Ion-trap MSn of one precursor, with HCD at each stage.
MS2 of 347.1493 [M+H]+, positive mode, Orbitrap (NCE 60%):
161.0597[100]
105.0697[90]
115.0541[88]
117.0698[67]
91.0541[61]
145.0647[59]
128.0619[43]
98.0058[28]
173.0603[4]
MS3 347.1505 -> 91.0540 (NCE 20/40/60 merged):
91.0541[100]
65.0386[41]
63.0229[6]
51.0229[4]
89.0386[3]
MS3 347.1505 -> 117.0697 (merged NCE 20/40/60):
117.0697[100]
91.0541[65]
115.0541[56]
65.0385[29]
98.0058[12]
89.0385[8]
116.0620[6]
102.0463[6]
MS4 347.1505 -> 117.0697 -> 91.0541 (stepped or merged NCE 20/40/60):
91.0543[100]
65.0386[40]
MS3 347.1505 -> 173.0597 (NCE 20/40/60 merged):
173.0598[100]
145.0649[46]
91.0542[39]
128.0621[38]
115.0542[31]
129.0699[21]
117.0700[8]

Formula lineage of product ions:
C20H19N4O2+ -(C13H12N4O2)-> C7H7+
C20H19N4O2+ -(C11H10N4O2)-> C9H9+ -(C2H2)-> C7H7+
C20H19N4O2+ -(C9H10N4)-> C11H9O2+
FORMULA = C20H18N4O2
SMILES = Cc1ccc2c(Cn3nnnc3CCc3ccccc3)cc(=O)oc2c1
